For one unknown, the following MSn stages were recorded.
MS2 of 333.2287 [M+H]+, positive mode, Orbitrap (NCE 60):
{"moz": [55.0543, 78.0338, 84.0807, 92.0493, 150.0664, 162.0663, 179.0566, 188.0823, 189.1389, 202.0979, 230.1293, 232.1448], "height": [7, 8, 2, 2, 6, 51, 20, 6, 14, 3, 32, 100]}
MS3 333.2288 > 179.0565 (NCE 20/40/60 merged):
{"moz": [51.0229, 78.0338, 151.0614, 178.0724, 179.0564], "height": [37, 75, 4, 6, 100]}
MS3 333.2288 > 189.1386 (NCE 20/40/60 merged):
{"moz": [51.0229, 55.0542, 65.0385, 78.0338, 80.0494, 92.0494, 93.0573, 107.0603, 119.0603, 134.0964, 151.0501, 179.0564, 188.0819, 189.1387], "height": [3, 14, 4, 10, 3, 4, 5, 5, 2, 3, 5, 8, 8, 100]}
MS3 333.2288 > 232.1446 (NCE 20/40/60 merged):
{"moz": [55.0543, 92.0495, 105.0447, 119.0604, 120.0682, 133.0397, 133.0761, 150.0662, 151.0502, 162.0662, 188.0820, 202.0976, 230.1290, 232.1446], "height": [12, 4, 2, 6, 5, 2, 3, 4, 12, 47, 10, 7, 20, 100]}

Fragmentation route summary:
C18H29N4O2+ -(C6H12N2O2)-> C12H17N2+
C18H29N4O2+ -(C5H11NO)-> C13H18N3O+
Which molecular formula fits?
C18H28N4O2
What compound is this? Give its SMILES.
O=C(NCc1ccc(N2CCC(C)CC2)nc1)N1CCC(O)CC1
